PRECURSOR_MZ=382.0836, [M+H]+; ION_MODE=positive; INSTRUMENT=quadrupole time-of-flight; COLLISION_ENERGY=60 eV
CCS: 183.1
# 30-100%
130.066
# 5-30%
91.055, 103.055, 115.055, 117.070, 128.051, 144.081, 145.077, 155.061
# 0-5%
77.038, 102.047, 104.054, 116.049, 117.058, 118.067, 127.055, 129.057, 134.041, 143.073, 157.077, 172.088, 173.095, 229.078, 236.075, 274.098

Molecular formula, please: C17H14F3N3O2S. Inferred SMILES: Cc1ccccc1-c1cc(NS(=O)(=O)c2ccccc2C(F)(F)F)[nH]n1.
